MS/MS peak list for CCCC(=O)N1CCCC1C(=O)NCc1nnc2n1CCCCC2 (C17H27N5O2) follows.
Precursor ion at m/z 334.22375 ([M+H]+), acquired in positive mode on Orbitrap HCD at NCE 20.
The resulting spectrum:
70.06479=8.7 140.10673=15.5 167.12902=47.5 168.10174=14.4 205.08630=5.7 264.18222=7.0 316.21354=11.9 334.22399=100.0.
